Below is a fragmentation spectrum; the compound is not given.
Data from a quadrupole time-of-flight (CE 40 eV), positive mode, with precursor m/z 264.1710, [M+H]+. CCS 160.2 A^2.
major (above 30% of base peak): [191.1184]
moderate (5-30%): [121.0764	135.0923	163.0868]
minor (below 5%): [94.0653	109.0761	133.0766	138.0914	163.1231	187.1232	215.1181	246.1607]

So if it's [M+H]+, the molecule itself is 264.1710 - 1.0073 = 263.1637 Da.
Searched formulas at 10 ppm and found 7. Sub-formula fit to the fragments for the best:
C7H21N9S -1.3 ppm, 6%
C14H21N3O2 +1.3 ppm, 91%
C9H22ClN7 +4.6 ppm, 69%
C7H18FN9O +7.2 ppm, 86%
The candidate C14H21N3O2 wins on explained fragment intensity; error +1.3 ppm, RDBE 6.
Formulas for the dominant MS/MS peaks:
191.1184 C11H15N2O+, loss of C3H7NO
187.1232 C12H15N2+, loss of C2H7NO2
163.0868 C9H11N2O+, loss of C5H11NO
138.0914 C8H12NO+, loss of C6H10N2O
135.0923 C8H11N2+, loss of C6H11NO2
121.0764 C7H9N2+, loss of C7H13NO2
109.0761 C6H9N2+, loss of C8H13NO2
94.0653 C6H8N+, loss of C8H14N2O2
Give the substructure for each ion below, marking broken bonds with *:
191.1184 *C1(O)CCCN(c2ccncc2C)C1
187.1232 *CC1(*)CCCN(c2ccncc2C)C1
109.0761 *N(*)c1ccncc1C
94.0653 *c1ccncc1C
Final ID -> CNC(=O)CC1(O)CCCN(c2ccncc2C)C1 | C14H21N3O2
